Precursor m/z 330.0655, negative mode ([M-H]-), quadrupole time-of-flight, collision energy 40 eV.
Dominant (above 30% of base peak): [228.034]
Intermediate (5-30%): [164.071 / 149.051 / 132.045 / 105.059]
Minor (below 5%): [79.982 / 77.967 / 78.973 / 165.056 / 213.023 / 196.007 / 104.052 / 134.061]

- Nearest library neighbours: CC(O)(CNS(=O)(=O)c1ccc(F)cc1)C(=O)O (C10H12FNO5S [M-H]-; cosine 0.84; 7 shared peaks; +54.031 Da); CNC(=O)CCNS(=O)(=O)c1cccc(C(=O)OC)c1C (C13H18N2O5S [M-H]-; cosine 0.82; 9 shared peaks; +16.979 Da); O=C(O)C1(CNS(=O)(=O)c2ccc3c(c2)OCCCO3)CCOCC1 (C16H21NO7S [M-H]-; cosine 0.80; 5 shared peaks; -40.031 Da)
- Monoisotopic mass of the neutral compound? 331.0726
- Which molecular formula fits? C13H17NO7S
- Assign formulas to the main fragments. 228.034 C9H10NO4S-
- What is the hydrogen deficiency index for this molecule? 6
- What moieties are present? carboxylic acid; ester; alcohol; methoxy; sulfonamide; benzene ring
- SMILES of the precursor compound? COC(=O)c1cccc(S(=O)(=O)NCC(C)(O)C(=O)O)c1C
